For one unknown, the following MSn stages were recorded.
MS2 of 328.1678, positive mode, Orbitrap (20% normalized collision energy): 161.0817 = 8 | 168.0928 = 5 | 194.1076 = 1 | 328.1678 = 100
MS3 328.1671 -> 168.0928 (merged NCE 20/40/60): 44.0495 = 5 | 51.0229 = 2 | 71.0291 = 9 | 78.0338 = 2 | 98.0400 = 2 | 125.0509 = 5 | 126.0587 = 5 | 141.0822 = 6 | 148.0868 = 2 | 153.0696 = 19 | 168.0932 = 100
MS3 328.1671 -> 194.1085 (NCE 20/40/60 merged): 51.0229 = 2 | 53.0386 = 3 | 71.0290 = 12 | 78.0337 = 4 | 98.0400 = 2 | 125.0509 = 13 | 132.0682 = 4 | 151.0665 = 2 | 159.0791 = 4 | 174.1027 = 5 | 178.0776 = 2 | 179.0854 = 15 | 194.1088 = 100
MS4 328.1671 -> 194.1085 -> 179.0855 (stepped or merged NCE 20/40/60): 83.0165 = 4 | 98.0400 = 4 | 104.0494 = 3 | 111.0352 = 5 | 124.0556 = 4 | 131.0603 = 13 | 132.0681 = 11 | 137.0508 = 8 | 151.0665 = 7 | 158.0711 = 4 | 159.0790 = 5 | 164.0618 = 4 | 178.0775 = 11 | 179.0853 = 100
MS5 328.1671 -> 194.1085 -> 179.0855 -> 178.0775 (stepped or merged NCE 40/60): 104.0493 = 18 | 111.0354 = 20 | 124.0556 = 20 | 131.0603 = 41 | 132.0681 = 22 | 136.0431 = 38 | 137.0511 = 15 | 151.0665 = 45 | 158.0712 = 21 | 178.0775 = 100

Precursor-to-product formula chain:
C16H19FN7+ -(C8H8N4)-> C8H11FN3+
C16H19FN7+ -(C6H6N4)-> C10H13FN3+ -(CH3)-> C9H10FN3+ -(H)-> C9H9FN3+
Ion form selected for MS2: [M+H]+. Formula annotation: C16H18FN7. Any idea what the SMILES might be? CCc1ncnc(N2CCN(c3ncnc4cc[nH]c34)CC2)c1F.
